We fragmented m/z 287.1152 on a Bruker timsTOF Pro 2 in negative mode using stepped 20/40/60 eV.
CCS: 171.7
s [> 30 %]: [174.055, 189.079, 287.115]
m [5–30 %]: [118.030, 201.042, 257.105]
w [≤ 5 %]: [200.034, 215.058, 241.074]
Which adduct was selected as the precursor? [M-H]-. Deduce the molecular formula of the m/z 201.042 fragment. C9H5N4O2-. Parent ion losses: CH2O (formaldehyde) to 257.105. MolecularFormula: C14H16N4O3. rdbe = 9. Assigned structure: COc1ccccc1-c1nnc(NC(=O)C2CCOC2)[nH]1. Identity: (3R)-N-[5-(2-methoxyphenyl)-4H-1,2,4-triazol-3-yl]oxolane-3-carboxamide.
